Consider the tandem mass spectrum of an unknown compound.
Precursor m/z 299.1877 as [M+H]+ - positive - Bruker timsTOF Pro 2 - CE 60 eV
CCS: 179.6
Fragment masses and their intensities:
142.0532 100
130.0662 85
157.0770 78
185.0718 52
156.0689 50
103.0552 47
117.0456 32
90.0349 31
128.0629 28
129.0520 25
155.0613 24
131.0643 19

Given [M+H]+, one obtains M = 299.1877 - 1.0073 = 298.1804 Da.
The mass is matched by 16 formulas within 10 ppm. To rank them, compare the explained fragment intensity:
C17H22N4O +3.6 ppm, 92%
C10H19FN10 +8.7 ppm, 70%
C9H26N6O3S +5.7 ppm, 57%
C14H23FN4O2 -0.3 ppm, 18%
C15H27N2O2P -2.0 ppm, 18%
Fragment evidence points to C17H22N4O; deviation +3.6 ppm, 9 rings plus double bonds.
The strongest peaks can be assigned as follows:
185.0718 C11H9N2O+, loss of C6H14N2
157.0770 C10H9N2+, loss of C7H14N2O
156.0689 C10H8N2+, loss of C7H15N2O
155.0613 C10H7N2+, loss of C7H16N2O
142.0532 C9H6N2+, loss of C8H17N2O
130.0662 C9H8N+, loss of C8H15N3O
90.0349 C6H4N+, loss of C11H19N3O
Annotation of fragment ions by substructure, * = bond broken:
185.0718 *C(=O)c1ccc(-n2cc(C)cn2)cc1
157.0770 *c1ccc(-n2cc(C)cn2)cc1
156.0689 *c1ccc(-n2cc(C)cn2)cc1
155.0613 *c1ccc(-n2cc(C)cn2)cc1
The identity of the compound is CNC1CCCN(C(=O)c2ccc(-n3cc(C)cn3)cc2)C1, formula C17H22N4O.
